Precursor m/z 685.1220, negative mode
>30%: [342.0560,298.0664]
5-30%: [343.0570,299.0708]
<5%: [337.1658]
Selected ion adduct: [2M-H]-
Neutral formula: C15H18ClNO4S
Parent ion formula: C30H35Cl2N2O8S2-
Instrument: Bruker timsTOF Pro 2
Energy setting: 40 eV
Collision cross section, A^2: 241.8
